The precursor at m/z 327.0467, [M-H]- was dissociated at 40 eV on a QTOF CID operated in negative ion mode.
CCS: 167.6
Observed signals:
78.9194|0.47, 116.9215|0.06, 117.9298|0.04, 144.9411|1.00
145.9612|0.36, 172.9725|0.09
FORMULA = C12H17BrN4O2
SMILES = CCn1ncc(Br)c1C(=O)NC1CCC(=O)N(C)C1
